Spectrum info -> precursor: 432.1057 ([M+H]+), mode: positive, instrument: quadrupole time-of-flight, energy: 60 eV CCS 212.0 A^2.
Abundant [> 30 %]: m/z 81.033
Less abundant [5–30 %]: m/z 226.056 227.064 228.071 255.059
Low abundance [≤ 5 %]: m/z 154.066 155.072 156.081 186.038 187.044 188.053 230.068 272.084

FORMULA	C20H21N3O4S2
SMILES	CS(=O)(=O)N1CCCc2cc(-c3csc(CC(=O)NCc4ccco4)n3)ccc21
